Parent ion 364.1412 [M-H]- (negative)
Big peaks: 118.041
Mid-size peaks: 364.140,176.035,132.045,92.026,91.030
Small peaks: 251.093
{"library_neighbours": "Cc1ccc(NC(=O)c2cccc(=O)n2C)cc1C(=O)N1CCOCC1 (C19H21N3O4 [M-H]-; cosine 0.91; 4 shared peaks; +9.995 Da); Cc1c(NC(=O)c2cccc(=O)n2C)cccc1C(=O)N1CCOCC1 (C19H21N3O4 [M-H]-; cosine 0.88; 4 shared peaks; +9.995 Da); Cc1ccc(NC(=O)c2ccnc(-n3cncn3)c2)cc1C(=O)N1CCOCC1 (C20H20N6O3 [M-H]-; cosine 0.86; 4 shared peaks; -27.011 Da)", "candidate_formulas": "C19H19N5O3 (-0.9 ppm), C13H24ClF4N3O2 (-2.3 ppm), C12H24FN7OS2 (+4.6 ppm), C17H24N3O4P (-5.4 ppm), C15H25ClFN3O4 (-9.0 ppm); 70 CHNOPSFCl formulas within 10 ppm", "formula": "C19H19N5O3", "fragments": "132.045 C8H6NO-; 118.041 C6H4N3-", "groups": "amide, benzene ring, morpholine, imidazole, pyrimidine", "smiles": "Cc1ccc(NC(=O)c2cn3cccnc3n2)cc1C(=O)N1CCOCC1", "instrument": "Bruker timsTOF Pro 2", "collision_energy": "40 eV", "ccs": "197.9"}
